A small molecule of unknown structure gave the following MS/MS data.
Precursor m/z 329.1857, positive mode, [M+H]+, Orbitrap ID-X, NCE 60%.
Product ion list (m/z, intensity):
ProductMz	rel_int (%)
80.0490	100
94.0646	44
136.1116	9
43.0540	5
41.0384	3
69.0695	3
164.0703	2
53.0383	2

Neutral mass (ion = [M+H]+): 329.1857 - 1.0073 = 328.1784 Da.
My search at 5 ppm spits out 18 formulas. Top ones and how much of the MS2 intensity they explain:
C19H24N2O3 -0.8 ppm, 100%
C14H25ClN6O +1.8 ppm, 100%
C13H25N6O2P +2.3 ppm, 100%
C12H21FN8O2 +3.9 ppm, 100%
Candidate C19H24N2O3 preferred (-0.8 ppm, RDBE 9); candidates such as C14H25ClN6O achieve the same coverage only with more heteroatom kinds.
Candidate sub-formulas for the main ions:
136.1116 C9H14N+, loss of C10H11NO3
94.0646 C6H8N+, loss of C13H17NO3
80.0490 C5H6N+, loss of C14H19NO3
43.0540 C3H7+, loss of C16H18N2O3
Confirmed: C(C(C)C)C(C(=O)Nc1ccc2c(c1)OCCCO2)n1cccc1 (C19H24N2O3).
The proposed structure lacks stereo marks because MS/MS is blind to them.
